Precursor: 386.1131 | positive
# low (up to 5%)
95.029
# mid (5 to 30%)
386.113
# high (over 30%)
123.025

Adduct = [M+H]+
Formula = C17H15F4N3O3
Groups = amide; benzene ring; piperazine; trifluoromethyl; aryl fluoride
Smiles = Cc1noc(C(F)(F)F)c1C(=O)N1CCN(C(=O)c2ccc(F)cc2)CC1
Instrument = Bruker timsTOF Pro 2
Collision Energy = 20 eV
Ccs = 186.5
